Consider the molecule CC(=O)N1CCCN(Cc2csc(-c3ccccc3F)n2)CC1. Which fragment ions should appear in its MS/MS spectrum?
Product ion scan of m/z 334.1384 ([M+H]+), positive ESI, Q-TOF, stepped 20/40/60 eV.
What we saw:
productMz = [70.9957, 100.0762, 122.0406, 165.0176, 192.0286, 235.0708, 291.0968, 292.1288, 334.1391];
abundance = [7, 5, 12, 2, 100, 3, 4, 8, 94];
CCS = 170.9
